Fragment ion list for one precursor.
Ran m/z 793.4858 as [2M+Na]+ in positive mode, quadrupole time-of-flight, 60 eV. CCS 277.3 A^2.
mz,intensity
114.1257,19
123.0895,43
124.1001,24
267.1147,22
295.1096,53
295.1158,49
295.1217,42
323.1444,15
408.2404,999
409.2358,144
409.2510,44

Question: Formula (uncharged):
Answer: C21H31N5O2
Question: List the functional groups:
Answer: amide, methoxy, tertiary amine, pyridine, pyrrolidine, imidazole
Question: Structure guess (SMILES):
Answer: CCC(C(=O)N1CC(OC)CC1c1nc(-c2cccnc2)c[nH]1)N(CC)CC
